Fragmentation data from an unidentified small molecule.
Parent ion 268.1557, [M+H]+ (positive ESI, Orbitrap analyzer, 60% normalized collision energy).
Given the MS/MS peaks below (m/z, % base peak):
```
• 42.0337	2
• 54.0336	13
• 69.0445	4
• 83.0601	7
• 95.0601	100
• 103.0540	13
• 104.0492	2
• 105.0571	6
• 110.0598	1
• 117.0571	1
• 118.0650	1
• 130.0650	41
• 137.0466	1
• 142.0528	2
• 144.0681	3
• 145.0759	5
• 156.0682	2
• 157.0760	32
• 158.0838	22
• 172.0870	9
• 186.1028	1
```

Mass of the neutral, [M+H]+ basis: 268.1557 - 1.0073 = 267.1484 Da
Candidates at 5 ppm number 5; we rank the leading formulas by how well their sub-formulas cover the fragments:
C15H17N5 +0.1 ppm, 99%
C12H18FN5O -4.2 ppm, 83%
C7H21N7O2S +2.5 ppm, 10%
Best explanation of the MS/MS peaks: C15H17N5 (+0.1 ppm, RDBE 10).
Fragment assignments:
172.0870 C10H10N3+, loss of C5H8N2
158.0838 C10H10N2+, loss of C5H8N3
157.0760 C10H9N2+, loss of C5H9N3
105.0571 C7H7N+, loss of C8H11N4
103.0540 C8H7+, loss of C7H11N5
95.0601 C5H7N2+, loss of C10H11N3
83.0601 C4H7N2+, loss of C11H11N3
Substructures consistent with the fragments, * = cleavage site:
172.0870 *NCc1ccc(-n2ccnc2)cc1
158.0838 *Cc1ccc(-n2ccnc2)cc1
157.0760 *Cc1ccc(-n2ccnc2)cc1
105.0571 *NCc1ccc(*)cc1
Structure: Cn1ccnc1CNCc1ccc(-n2ccnc2)cc1 (C15H17N5).
Isomers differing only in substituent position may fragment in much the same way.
